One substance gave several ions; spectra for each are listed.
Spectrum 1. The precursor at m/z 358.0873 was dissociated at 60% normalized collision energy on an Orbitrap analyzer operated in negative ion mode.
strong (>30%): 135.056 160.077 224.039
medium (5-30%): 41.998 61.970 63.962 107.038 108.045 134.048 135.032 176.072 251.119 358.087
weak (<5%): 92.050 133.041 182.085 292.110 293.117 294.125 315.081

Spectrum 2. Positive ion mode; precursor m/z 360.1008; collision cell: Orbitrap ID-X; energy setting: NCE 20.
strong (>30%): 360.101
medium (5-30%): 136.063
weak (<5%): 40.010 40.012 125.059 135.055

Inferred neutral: 359.0946 from 358.0873 as [M-H]-, 359.0935 from 360.1008 as [M+H]+
1. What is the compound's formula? C17H17N3O4S
2. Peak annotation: from the [M+H]+ precursor, 136.063 C7H8N2O+, 135.055 C7H7N2O+
3. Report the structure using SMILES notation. O=C1CCCN1c1ccc(S(=O)(=O)Nc2cnc3c(c2)CCO3)cc1
